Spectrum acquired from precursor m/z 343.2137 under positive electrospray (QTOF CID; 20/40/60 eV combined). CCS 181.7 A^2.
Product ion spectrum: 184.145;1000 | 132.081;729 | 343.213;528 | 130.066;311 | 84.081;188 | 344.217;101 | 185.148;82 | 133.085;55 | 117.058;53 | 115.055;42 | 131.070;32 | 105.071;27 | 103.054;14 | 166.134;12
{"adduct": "[M+H]+", "formula": "C19H26N4O2", "precursor_ion": "C19H27N4O2+", "fragments": "184.145 C9H18N3O+; 132.081 C9H10N+; 130.066 C9H8N+; 117.058 C8H7N+; 115.055 C9H7+; 84.081 C5H10N+", "smiles": "O=C(C1Cc2ccccc2CN1)N1CCCC(N2CCNCC2=O)C1"}
